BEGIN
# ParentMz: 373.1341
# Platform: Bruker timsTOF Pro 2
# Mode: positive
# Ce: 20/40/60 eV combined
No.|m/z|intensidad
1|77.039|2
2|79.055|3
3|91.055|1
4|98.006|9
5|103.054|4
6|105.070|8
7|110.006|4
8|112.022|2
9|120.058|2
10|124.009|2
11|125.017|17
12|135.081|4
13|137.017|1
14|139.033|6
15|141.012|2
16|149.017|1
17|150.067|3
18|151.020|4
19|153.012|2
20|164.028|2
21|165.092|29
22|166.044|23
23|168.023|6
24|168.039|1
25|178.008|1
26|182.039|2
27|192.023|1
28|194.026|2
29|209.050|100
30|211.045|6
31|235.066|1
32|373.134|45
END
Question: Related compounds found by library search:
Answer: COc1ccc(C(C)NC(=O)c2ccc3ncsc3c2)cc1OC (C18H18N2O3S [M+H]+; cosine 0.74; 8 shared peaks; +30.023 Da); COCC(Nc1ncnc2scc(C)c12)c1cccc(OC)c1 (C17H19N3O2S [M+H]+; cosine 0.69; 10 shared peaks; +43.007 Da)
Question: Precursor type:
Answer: [M+H]+
Question: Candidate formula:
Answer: C18H20N4O3S
Question: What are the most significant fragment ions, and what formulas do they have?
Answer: 209.050 C8H9N4OS+; 166.044 C7H8N3S+; 165.092 C10H13O2+; 125.017 C5H5N2S+; 105.070 C8H9+
Question: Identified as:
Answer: N-[1-(2,4-dimethoxyphenyl)ethyl]-2-(1-methyl-1H-pyrazol-4-yl)-1,3-thiazole-5-carboxamide
Question: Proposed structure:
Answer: COc1ccc(C(C)NC(=O)c2cnc(-c3cnn(C)c3)s2)c(OC)c1
